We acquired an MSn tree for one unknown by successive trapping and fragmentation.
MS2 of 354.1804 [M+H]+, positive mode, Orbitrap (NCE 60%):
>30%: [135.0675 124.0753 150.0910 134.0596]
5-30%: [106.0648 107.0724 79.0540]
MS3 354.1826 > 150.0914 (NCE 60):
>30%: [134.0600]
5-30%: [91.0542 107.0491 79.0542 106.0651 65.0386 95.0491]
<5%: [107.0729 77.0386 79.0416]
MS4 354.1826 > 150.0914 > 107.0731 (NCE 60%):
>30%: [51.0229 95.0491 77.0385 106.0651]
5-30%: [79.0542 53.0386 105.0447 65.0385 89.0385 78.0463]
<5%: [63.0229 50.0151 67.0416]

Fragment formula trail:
C20H24N3O3+ -(C11H12N2O2)-> C9H12NO+ -(C2H3O)-> C7H9N+
Q: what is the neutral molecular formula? C20H23N3O3
Connectivity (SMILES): COc1ccc(C)cc1N1CC(C(=O)NCc2cccc(C)n2)CC1=O
